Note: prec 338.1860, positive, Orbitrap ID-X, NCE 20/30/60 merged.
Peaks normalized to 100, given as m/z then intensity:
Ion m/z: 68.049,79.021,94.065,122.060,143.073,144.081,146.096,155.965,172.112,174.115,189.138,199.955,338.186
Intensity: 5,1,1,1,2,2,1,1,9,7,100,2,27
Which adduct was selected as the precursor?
[M+H]+
Neutral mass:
337.1790
Looking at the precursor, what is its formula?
C20H24N3O2+
Assign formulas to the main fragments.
189.138 C12H17N2+; 174.115 C11H14N2+; 172.112 C12H14N+; 68.049 C4H6N+
Composition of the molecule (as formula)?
C20H23N3O2
In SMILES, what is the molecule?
CCc1ccc(N(C(=O)Nc2ccccc2OC)C2=NCCC2)cc1
